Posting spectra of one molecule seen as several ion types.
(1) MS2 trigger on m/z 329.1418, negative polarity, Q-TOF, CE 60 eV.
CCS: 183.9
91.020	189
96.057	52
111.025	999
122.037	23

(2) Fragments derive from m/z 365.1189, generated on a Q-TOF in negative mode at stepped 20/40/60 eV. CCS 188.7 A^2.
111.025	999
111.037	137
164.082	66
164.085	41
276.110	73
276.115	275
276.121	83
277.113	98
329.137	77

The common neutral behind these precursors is 330.1491 from 329.1418 as [M-H]-, 330.1495 from 365.1189 as [M+Cl]-.
What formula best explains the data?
C17H19FN4O2
Fragment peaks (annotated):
from the [M+Cl]- precursor, 276.115 C14H15FN3O2-; 164.082 C8H10N3O-; 111.025 C6H4FO-
Any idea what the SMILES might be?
c1ccc(F)cc1OCCCC(=O)Nc1cc(C)nn1CCC#N
